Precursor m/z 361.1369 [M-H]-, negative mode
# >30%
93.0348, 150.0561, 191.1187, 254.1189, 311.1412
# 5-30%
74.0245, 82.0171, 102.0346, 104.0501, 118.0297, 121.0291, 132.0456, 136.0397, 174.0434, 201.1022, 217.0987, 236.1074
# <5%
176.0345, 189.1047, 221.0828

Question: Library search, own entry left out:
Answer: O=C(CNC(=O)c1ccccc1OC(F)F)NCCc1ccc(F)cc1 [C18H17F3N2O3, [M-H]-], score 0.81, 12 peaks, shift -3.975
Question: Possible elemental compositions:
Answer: C19H20F2N2O3 (-0.1 ppm), C16H25Cl2FN4 (+0.4 ppm), C14H24ClFN6S (-3.9 ppm), C15H29Cl2FO4 (+4.1 ppm), C11H27FN4O4S2 (-4.4 ppm); 90 CHNOPSFCl formulas within 10 ppm
Question: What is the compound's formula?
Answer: C19H20F2N2O3
Question: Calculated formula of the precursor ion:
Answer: C19H19F2N2O3-
Question: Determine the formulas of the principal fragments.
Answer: 311.1412 C18H19N2O3-, 191.1187 C11H15N2O-, 174.0434 C9H6N2O2-, 150.0561 C8H8NO2-, 104.0501 C7H6N-, 102.0346 C7H4N-, 93.0348 C6H5O-, 82.0171 C3H2N2O-
Question: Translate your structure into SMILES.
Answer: c1cccc(OC(F)F)c1C(=O)NCC(=O)NCc1ccc(CC)cc1
Question: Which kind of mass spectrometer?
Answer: Bruker timsTOF Pro 2
Question: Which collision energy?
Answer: 40 eV
Question: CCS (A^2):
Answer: 187.1
